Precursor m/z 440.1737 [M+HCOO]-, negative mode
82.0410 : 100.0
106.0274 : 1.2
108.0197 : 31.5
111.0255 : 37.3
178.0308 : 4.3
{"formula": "C21H22FN5O2", "fragments": "178.0308 C9H5FNO2-; 111.0255 C6H4FO-; 108.0197 C4H2N3O-; 82.0410 C3H4N3-", "groups": "urea, benzene ring, pyridine, pyrazole, aryl fluoride", "smiles": "O=C(Nc1ccn(CCc2ccncc2)n1)NC1CCCOc2cc(F)ccc21", "name": "1-(8-fluoro-2,3,4,5-tetrahydro-1-benzoxepin-5-yl)-3-{1-[2-(pyridin-4-yl)ethyl]-1H-pyrazol-3-yl}urea", "instrument": "Bruker timsTOF Pro 2", "collision_energy": "60 eV", "ccs": "213.0"}
